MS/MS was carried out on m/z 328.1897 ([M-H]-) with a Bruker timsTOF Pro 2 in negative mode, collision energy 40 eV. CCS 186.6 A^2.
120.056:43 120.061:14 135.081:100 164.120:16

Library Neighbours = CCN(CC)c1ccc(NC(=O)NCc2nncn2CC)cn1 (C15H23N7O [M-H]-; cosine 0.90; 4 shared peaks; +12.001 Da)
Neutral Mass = 329.1964
Formula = C16H23N7O
Fragments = 164.120 C9H14N3-; 120.056 C6H6N3-
Groups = urea, pyridine
Smiles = CCN(CC)c1ccc(NC(=O)NCc2nncn2C2CC2)cn1
